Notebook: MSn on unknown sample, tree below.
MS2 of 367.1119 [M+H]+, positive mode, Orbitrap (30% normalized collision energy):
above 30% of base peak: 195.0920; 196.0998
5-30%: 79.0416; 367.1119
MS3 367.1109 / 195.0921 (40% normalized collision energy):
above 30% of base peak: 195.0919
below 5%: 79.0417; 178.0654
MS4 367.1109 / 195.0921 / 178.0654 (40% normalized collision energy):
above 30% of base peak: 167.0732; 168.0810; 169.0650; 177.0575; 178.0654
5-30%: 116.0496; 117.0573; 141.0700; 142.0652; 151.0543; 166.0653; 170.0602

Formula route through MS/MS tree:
C20H19N2O3S+, minus C7H8O3S gives C13H11N2+, minus H3N gives C13H8N+
- What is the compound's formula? C20H18N2O3S
- 2D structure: COc1ccc(S(=O)(=O)Nc2ccccc2C=Cc2ccncc2)cc1
